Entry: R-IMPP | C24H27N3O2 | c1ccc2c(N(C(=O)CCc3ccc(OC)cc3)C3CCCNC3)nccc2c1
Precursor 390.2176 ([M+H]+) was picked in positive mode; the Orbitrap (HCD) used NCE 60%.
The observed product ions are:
large (> 30 %) at m/z 84.0804 [C5H10N+], 121.0646 [C8H9O+], 145.0758 [C9H9N2+], 211.1233 [C14H15N2+].
medium (5–30 %) at m/z 56.0492 [C3H6N+], 157.0758 [C10H9N2+], 169.0761 [C11H9N2+], 183.0918 [C12H11N2+], 228.1499 [C14H18N3+].
small (≤ 5 %) at m/z 67.0539 [C5H7+], 146.0601 [C9H8NO+].
